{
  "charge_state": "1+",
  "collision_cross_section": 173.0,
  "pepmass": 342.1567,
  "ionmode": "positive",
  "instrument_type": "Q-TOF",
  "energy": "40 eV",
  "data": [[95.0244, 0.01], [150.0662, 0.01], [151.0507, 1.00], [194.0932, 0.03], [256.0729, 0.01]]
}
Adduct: [M+H]+
Candidate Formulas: C17H19N5O3 (+1.9 ppm), C13H27NO7S (-4.1 ppm), C12H25FN3O5P (-6.3 ppm), C15H18F3N5O (+9.0 ppm), C14H20F5N3O (-9.5 ppm); 44 CHNOPSFCl formulas within 10 ppm
Formula: C17H19N5O3
Fragments: 151.0507 C7H7N2O2+
Name: 1-{5H,6H,7H-pyrazolo[3,2-b][1,3]oxazine-2-carbonyl}-4-(pyridine-2-carbonyl)piperazine
Smiles: N1(C(=O)c2ccccn2)CCN(C(=O)c2cc3n(n2)CCCO3)CC1
